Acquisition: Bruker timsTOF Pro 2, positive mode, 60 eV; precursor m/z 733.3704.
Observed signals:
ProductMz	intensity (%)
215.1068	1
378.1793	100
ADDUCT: [2M+Na]+
NEUTRAL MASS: 355.1896
FORMULA: C20H25N3O3
FRAGMENTS: 378.1793 C20H25N3NaO3+
SMILES: c1ccc(O)cc1C1CN(C(=O)c2cc(C)n(C(C)C3CC3)n2)CCO1
NAME: 3-{4-[1-(1-cyclopropylethyl)-5-methyl-1H-pyrazole-3-carbonyl]morpholin-2-yl}phenol
